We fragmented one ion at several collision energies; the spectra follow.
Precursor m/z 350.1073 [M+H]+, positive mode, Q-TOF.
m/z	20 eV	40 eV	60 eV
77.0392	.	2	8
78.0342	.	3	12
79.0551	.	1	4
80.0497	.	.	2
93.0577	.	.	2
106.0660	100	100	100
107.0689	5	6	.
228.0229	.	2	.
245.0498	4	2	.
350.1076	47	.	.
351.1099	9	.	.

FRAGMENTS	106.0660 C7H8N+; 78.0342 C5H4N+
FORMULA	C18H15N5OS
SMILES	O=c1[nH]c(SCCc2cccnc2)nc2c1cnn2-c1ccccc1
